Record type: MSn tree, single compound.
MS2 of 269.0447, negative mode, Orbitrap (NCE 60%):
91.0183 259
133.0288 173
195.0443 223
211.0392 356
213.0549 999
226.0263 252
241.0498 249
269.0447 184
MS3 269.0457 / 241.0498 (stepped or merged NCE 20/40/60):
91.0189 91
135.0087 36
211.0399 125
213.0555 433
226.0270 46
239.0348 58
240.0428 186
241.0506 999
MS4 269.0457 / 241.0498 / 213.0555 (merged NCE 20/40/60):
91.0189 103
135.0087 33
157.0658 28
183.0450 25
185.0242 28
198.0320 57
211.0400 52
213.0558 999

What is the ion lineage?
C15H9O5-, minus CO gives C14H9O4-, minus CO gives C13H9O3-
What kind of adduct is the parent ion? [M-H]-
Composition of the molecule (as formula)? C15H10O5
Resolved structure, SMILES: O=c1c(-c2ccc(O)c(O)c2)coc2cc(O)ccc12
What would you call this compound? 3',4',7-Trihydroxyisoflavone
Organisms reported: Streptomyces avermitilis, Dalbergia odorifera, among others
